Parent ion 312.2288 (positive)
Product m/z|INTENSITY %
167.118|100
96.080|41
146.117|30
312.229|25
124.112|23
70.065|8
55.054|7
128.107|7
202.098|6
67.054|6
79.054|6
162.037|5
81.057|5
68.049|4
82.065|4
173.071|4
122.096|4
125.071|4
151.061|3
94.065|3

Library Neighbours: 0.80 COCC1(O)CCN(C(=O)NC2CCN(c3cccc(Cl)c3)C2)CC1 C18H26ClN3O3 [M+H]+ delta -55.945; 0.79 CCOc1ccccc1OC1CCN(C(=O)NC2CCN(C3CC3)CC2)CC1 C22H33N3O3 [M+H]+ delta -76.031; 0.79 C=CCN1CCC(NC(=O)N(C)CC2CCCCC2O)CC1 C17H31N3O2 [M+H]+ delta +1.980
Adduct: [M+H]+
Formula: C16H29N3O3
Fragments: 167.118 C9H15N2O+; 146.117 C7H16NO2+; 128.107 C7H14NO+; 124.112 C8H14N+; 96.080 C6H10N+; 70.065 C4H8N+; 67.054 C5H7+; 55.054 C4H7+
Smiles: C1CC(NC(=O)N2CCC(O)(COC)CC2)CCN1C1CC1
Instrument: Orbitrap ID-X
Collision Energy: stepped or merged NCE 20/30/60
